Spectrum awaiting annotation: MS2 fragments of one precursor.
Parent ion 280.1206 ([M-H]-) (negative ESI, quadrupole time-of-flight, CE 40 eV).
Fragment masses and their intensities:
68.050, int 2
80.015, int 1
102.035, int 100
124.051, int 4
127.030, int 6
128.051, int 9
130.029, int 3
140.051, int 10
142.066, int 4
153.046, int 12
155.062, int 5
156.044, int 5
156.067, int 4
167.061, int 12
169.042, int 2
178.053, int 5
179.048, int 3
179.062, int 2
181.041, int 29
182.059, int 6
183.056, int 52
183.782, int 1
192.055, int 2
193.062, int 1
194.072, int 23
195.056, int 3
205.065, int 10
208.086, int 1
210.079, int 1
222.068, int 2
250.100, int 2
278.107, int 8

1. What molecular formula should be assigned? C15H15N5O
2. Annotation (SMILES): CCn1nncc1C(=O)NC1(c2cccc(C#N)c2)CC1
3. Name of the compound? N-[1-(3-cyanophenyl)cyclopropyl]-1-ethyl-1H-1,2,3-triazole-5-carboxamide
